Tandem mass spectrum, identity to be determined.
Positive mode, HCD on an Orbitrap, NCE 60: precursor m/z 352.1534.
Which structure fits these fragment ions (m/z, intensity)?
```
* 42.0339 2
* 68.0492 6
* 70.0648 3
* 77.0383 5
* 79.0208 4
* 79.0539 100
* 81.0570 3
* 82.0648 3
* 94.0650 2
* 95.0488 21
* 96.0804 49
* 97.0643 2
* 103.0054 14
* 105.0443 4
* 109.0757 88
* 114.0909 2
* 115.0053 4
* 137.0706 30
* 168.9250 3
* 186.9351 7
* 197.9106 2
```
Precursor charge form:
[M+H]+
Which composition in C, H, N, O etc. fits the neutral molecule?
C16H22ClN5O2
Enter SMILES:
Cc1cc(CC(=O)NC2CC(Cn3cc(Cl)cn3)CC2O)n(C)n1
